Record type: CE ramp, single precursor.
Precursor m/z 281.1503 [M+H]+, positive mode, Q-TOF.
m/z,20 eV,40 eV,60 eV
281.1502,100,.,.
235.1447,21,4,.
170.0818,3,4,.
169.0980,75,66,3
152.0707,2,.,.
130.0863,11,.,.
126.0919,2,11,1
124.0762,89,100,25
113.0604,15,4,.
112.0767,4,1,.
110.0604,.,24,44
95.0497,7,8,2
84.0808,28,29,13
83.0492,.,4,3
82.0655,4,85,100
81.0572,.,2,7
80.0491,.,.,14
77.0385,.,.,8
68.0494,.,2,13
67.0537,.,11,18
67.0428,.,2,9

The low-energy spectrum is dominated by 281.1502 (C14H21N2O4+), the high-energy spectrum by 82.0655 (C5H8N+).
Formula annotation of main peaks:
235.1447 C13H19N2O2+, 169.0980 C8H13N2O2+, 130.0863 C6H12NO2+, 126.0919 C7H12NO+, 124.0762 C7H10NO+, 113.0604 C6H9O2+, 110.0604 C6H8NO+, 84.0808 C5H10N+
Deduce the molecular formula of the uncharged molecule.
C14H20N2O4
Structure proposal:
Cc1noc(C)c1C(C)C(=O)NC(C)(C(=O)O)C1CC1
